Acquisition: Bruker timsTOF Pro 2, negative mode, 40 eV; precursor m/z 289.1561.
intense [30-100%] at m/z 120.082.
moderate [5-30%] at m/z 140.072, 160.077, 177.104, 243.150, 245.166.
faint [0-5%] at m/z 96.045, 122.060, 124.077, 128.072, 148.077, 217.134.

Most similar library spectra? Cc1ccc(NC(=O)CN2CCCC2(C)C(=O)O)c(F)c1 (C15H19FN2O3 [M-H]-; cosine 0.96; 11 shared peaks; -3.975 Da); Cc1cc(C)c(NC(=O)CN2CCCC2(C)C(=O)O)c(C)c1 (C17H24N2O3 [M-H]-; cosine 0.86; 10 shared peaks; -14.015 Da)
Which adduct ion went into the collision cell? [M-H]-
Molecular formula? C16H22N2O3
Structure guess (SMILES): O=C(O)C1(C)CCCN1CC(=O)Nc1cc(C)cc(C)c1
Name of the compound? 1-{[(3,5-dimethylphenyl)carbamoyl]methyl}-2-methylpyrrolidine-2-carboxylic acid
